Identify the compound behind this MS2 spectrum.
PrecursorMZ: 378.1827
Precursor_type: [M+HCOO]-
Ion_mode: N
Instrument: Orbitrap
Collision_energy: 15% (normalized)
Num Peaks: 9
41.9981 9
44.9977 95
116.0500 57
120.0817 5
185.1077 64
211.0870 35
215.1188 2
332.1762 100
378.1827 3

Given [M+HCOO]-, one obtains M = 378.1827 - 44.9982 = 333.1845 Da.
There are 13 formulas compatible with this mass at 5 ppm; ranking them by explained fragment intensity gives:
C21H23N3O +1.2 ppm, 100%
C18H24FN3O2 -2.3 ppm, 100%
C11H21F2N9O +2.4 ppm, 100%
C8H22F3N9O2 -1.1 ppm, 83%
Tied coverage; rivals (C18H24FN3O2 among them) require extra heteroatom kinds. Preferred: C21H23N3O, +1.2 ppm, RDBE 12.
Interpretation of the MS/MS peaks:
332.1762 C21H22N3O-, loss of formic acid from the adduct (CH2O2)
211.0870 C13H11N2O-, loss of C9H13NO2
185.1077 C12H13N2-, loss of C10H11NO3
120.0817 C8H10N-, loss of C14H14N2O3
116.0500 C8H6N-, loss of C14H18N2O3
41.9981 CNO-, loss of C21H24N2O2; cyanate
Fragment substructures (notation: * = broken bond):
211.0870 *C(=O)N1CCCC1C(C#N)c1ccccc1
185.1077 *N1CCCC1C(C#N)c1ccccc1
120.0817 *Nc1ccc(CC)cc1
116.0500 *C(C#N)c1ccccc1
The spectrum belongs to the C21H23N3O compound CCc1ccc(NC(=O)N2CCCC2C(C#N)c2ccccc2)cc1.
